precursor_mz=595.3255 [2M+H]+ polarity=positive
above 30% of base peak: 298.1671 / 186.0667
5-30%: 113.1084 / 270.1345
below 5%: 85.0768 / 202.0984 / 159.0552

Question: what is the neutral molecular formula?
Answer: C16H19N5O
Question: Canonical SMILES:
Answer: Cc1ccc(-n2cnnc2)c(C(=O)N2CCN3CCC2C3)c1
Question: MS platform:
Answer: Bruker timsTOF Pro 2
Question: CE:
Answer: 60 eV
Question: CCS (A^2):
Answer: 244.5
